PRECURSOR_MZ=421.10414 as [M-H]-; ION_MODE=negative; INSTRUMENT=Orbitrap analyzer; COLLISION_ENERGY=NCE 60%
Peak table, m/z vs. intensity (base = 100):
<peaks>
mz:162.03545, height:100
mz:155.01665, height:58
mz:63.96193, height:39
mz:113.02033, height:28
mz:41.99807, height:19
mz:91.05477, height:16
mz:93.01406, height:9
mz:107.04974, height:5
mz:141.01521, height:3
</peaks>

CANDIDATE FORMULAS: C20H20F2N2O4S (+0.5 ppm), C16H23ClF4O6 (-1.2 ppm), C22H22Cl2F2N2 (-3.3 ppm); 124 CHNOPSFCl formulas within 5 ppm
FORMULA: C20H20F2N2O4S
DIAGNOSTIC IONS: 41.99807 = cyanate
SMILES: c1cc(C2(C)NC(=O)N(CCCS(=O)(=O)c3ccc(C)cc3)C2=O)c(F)cc1F
